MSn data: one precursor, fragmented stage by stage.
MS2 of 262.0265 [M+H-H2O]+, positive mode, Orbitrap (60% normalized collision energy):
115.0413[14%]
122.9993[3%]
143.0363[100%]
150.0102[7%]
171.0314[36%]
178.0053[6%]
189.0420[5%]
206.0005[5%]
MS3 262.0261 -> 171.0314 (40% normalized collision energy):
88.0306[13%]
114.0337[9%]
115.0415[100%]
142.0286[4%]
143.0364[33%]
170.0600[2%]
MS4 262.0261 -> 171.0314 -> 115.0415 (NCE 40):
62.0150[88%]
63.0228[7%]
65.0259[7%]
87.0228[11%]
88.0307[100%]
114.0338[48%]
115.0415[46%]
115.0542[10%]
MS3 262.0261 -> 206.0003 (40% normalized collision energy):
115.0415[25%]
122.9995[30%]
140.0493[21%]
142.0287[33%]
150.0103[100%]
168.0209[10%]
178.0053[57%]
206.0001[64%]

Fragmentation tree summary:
C13H9ClNO3+ -(C3H4ClO)-> C10H5NO2+ -(C2O2)-> C8H5N+
C13H9ClNO3+ -(C3H4O)-> C10H5ClNO2+
FORMULA: C13H10ClNO4
SMILES: O=C(O)c1c[nH]cc1-c1cc(Cl)c2c(c1)OCCO2
